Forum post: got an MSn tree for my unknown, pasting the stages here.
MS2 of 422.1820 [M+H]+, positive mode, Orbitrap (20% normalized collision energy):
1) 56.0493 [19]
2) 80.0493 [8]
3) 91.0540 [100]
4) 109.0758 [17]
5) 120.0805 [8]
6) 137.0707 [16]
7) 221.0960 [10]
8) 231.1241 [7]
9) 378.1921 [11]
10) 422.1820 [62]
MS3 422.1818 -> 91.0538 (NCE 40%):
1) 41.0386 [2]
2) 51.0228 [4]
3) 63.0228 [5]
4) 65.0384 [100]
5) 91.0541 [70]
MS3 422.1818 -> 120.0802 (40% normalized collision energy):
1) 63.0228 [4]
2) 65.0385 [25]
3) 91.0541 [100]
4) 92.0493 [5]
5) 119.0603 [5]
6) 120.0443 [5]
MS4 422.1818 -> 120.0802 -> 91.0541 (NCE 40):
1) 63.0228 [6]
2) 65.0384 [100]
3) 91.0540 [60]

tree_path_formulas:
C22H24N5O4+ -(C15H17N5O4)-> C7H7+
C22H24N5O4+ -(C14H14N4O4)-> C8H10N+ -(CH3N)-> C7H7+
{"formula": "C22H23N5O4", "smiles": "O=C(NCC(=O)N1CC(n2cc(COc3ccccc3)nn2)C1)OCc1ccccc1"}
